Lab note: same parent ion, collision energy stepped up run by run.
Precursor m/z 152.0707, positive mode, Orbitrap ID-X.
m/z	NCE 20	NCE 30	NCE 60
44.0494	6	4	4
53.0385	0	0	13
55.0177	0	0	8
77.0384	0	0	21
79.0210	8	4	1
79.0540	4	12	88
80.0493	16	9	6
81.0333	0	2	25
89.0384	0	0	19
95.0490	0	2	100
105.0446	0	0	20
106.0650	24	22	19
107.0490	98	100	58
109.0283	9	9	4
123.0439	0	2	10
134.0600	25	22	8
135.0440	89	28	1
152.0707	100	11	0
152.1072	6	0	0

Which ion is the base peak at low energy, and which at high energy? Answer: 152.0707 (C8H10NO2+) and 95.0490 (C6H7O+), respectively.
{"adduct": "[M+H-H2O]+", "fragments": "135.0440 C8H7O2+; 134.0600 C8H8NO+; 123.0439 C7H7O2+; 107.0490 C7H7O+; 106.0650 C7H8N+; 95.0490 C6H7O+; 89.0384 C7H5+; 81.0333 C5H5O+", "formula": "C8H11NO3", "class": "Benzenediols", "name": "norepinephrine", "smiles": "C(O)(CN)c1ccc(O)c(O)c1"}
